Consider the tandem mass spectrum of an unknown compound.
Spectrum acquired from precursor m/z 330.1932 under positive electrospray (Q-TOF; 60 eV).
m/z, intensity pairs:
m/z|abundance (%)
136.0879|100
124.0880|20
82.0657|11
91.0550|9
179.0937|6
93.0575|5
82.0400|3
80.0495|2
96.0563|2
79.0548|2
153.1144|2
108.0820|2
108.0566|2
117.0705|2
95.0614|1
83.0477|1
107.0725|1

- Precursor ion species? [M+H]+
- Which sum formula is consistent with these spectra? C17H23N5O2
- Structure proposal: O=C(NCc1nnc2n1CCCC2)NC(CO)Cc1ccccc1
